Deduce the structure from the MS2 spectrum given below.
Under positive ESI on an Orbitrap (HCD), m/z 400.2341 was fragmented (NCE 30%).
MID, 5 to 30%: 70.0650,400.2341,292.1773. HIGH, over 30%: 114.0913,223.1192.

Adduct [M+H]+ -> M = 400.2341 - 1.0073 = 399.2268 Da
Exam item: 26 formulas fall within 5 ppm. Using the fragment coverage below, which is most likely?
C21H29N5O3 -0.5 ppm, 100%
C21H37NO2S2 +0.6 ppm, 100%
C16H30ClN9O +1.6 ppm, 100%
C15H30N9O2P +2.0 ppm, 100%
Tied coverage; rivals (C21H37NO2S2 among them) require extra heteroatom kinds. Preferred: C21H29N5O3, -0.5 ppm, RDBE 10.
What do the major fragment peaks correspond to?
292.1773 C14H22N5O2+, loss of C7H8O
223.1192 C10H15N4O2+, loss of C11H15NO
114.0913 C6H12NO+, loss of C15H18N4O2
70.0650 C4H8N+, loss of C17H22N4O3; pyrrolinium (proline/pyrrolidine immonium)
Final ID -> c1c(NC(=O)N2CCCC2c2ccc(OC)cc2)cnn1CCN1CCOCC1 | C21H29N5O3
